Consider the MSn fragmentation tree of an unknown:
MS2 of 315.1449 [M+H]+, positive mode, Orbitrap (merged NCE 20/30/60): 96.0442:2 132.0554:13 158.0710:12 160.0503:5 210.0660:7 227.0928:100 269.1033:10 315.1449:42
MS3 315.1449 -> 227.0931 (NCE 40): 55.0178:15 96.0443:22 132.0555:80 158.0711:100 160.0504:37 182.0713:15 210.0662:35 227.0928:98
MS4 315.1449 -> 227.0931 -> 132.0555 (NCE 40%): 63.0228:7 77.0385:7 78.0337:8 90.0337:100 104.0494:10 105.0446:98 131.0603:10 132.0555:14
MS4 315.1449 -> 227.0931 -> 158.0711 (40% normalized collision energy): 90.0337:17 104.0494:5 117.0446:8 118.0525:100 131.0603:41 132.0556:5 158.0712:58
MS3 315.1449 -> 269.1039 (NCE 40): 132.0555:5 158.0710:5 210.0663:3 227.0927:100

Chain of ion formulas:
C16H19N4O3+ -(C4H8O2)-> C12H11N4O+
C16H19N4O3+ -(C2H6O)-> C14H13N4O2+
Anyone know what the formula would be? C16H18N4O3. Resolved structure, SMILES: CCOC(=O)CCc1c(C)[nH]n(-c2nc3ccccc3[nH]2)c1=O.
